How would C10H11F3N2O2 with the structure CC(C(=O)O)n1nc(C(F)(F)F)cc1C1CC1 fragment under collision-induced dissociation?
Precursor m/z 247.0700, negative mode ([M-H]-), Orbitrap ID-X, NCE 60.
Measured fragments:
**+++ [above 30% of base peak]** 68.9953,107.0298,127.0360,175.0482
**++ [5-30%]** 155.0420,161.0326,177.0639
**+ [below 5%]** 109.0454
